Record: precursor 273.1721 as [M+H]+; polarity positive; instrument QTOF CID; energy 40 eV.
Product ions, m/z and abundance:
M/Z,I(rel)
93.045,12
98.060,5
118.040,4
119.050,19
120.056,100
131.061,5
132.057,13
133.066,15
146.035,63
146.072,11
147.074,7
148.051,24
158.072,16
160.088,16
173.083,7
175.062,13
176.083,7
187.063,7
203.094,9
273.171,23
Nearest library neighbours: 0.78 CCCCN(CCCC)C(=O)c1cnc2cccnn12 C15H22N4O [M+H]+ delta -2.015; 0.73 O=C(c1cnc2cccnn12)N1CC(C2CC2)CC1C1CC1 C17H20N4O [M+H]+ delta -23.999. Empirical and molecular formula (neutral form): C15H20N4O. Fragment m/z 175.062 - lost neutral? C7H14. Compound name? N-cyclopropyl-N-(3-methylbutyl)imidazo[1,2-b]pyridazine-3-carboxamide. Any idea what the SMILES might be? CC(C)CCN(C(=O)c1cnc2cccnn12)C1CC1.
